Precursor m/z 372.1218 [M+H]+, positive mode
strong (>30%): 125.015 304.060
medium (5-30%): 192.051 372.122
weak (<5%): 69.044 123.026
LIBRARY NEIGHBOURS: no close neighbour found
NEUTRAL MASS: 371.1149
FORMULA: C18H18ClN5O2
FRAGMENTS: 304.060 C13H11ClN5O2+, 192.051 C7H6N5O2+, 125.015 C7H6Cl+
SMILES: O=c1[nH]c2nc(NCc3ccccc3Cl)ncc2c(=O)n1C1CCCC1
INSTRUMENT: Orbitrap ID-X
COLLISION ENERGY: NCE 30%
